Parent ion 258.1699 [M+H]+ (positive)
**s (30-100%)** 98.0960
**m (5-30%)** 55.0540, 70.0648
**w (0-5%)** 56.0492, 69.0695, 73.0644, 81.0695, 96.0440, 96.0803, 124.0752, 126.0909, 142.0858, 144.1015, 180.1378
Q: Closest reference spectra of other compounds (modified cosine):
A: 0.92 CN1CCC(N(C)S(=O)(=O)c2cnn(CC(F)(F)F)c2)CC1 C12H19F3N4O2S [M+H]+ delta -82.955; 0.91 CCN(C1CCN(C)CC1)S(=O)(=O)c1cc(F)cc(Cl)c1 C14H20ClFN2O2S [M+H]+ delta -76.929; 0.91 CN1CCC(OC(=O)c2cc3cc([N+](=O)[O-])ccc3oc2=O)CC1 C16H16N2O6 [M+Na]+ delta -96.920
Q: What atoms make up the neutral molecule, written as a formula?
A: C13H23NO4
Q: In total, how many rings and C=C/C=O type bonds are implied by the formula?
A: 3
Q: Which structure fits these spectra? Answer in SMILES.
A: COC(C)CCC(=O)N1CCCC(C)(C(=O)O)C1
Q: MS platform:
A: Orbitrap ID-X
Q: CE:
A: NCE 60
